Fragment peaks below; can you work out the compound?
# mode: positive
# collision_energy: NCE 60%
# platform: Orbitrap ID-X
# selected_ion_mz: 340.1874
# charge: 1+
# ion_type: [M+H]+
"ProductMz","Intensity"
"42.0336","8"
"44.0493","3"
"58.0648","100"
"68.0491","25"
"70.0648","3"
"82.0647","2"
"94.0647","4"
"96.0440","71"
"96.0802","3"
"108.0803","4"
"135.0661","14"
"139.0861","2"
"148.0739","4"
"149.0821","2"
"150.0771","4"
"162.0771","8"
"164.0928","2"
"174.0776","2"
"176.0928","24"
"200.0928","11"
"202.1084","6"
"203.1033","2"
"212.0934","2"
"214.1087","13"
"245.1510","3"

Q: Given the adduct [M+H]+, what is the neutral mass? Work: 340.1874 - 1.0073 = 339.1801 Da.
For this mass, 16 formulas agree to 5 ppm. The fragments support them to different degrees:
C17H21N7O -1.9 ppm, 100%
C16H25N3O5 +2.1 ppm, 71%
C19H24F3NO -2.6 ppm, 71%
With C17H21N7O, the peak at m/z 176.0928 becomes C8H10N5+; with C16H25N3O5 it stays unassigned.
Record: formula C17H21N7O; mass accuracy -1.9 ppm; RDBE 11; chosen by fragment support.
Can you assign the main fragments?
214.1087 C11H12N5+, loss of C6H10N2O
200.0928 C10H10N5+, loss of C7H12N2O
176.0928 C8H10N5+, loss of C9H12N2O
162.0771 C7H8N5+, loss of C10H14N2O
135.0661 C6H7N4+, loss of C11H15N3O
96.0440 C5H6NO+, loss of C12H16N6
68.0491 C4H6N+, loss of C13H16N6O
58.0648 C3H8N+, loss of C14H14N6O
42.0336 C2H4N+, loss of C15H18N6O
Product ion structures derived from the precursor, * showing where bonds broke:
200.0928 *C1CN(c2ncnc3c2ncn3C)CC1*
176.0928 *CN(C*)c1ncnc2c1ncn2C
135.0661 *c1ncnc2c1ncn2C
96.0440 *Cc1cc(C)no1
Thus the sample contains 9-methyl-6-{5-[(3-methyl-1,2-oxazol-5-yl)methyl]-octahydropyrrolo[3,4-c]pyrrol-2-yl}-9H-purine (C17H21N7O), drawn as Cc1cc(CN2CC3CN(c4ncnc5c4ncn5C)CC3C2)on1.
